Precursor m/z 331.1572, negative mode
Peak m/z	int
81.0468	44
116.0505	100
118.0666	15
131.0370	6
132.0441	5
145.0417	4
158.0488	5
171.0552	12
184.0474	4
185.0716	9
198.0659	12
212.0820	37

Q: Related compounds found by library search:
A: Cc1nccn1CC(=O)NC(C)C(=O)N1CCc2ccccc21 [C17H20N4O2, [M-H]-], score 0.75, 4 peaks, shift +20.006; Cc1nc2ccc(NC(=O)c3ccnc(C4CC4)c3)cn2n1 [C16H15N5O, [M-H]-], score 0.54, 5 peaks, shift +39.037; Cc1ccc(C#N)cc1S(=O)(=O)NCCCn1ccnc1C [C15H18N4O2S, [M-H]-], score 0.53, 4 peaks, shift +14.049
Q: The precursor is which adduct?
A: [M-H]-
Q: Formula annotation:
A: C20H20N4O
Q: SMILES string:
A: c1ccc2c(c1)N(Cc1ccccc1NC(=O)c1cc(C)n[nH]1)CC2
Q: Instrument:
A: Bruker timsTOF Pro 2
Q: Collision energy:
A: 60 eV
Q: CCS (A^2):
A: 184.9
